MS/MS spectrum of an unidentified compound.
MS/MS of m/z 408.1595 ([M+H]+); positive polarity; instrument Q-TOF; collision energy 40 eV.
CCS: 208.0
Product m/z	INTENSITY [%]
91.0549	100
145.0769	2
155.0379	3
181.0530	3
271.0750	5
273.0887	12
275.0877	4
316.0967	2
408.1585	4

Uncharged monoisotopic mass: 407.1513. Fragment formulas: 273.0887 C14H14ClN4+, 271.0750 C14H12ClN4+, 91.0549 C7H7+. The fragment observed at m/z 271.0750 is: C14H12ClN4+. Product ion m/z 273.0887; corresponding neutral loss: C8H9NO. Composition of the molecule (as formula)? C22H22ClN5O. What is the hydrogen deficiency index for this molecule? 14. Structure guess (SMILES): O=C(NCc1ccccc1)c1cc(N2CCN(c3ccc(Cl)cn3)CC2)ccn1.
